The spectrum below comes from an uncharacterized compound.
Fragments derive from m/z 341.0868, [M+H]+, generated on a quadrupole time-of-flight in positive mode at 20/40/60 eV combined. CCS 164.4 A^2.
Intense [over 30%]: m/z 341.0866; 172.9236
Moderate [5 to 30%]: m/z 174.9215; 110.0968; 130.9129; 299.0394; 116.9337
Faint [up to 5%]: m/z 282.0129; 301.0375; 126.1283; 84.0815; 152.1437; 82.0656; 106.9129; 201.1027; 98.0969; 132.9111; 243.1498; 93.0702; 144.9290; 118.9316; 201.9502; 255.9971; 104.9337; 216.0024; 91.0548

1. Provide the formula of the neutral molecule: C15H21BrN2O2
2. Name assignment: 3-(2-bromofuran-3-carbonyl)-9-(propan-2-yl)-3,9-diazabicyclo[4.2.1]nonane
3. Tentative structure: CC(C)N1C2CCC1CN(C(=O)c1ccoc1Br)CC2
